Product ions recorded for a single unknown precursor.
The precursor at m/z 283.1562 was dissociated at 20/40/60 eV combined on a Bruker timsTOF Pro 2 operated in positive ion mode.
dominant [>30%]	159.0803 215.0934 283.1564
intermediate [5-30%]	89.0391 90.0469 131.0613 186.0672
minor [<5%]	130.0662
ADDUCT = [M+H]+
FORMULA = C16H18N4O
SMILES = O=C(Cc1ccc(-n2cnnc2)cc1)N1CCC1C1CC1
